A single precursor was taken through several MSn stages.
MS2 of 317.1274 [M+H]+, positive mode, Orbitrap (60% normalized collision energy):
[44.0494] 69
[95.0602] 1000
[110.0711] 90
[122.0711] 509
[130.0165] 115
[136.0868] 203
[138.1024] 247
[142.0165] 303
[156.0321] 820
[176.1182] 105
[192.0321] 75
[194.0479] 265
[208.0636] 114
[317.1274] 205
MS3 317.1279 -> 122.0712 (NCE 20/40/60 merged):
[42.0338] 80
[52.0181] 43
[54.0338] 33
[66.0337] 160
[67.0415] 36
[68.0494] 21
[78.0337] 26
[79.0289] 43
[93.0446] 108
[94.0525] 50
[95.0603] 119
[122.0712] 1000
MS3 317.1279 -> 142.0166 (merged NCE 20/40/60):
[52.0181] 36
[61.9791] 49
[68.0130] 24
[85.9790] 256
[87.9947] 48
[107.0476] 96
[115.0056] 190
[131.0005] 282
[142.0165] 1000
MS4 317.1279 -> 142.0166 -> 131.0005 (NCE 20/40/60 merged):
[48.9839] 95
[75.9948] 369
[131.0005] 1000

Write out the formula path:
C15H18ClN6+ -(C9H10ClN3)-> C6H8N3+
C15H18ClN6+ -(C10H13N3)-> C5H5ClN3+
What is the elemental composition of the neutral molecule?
C15H17ClN6
Proposed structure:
Cc1ccc(N2CC3CN(c4ncc(Cl)cn4)CC3C2)nn1
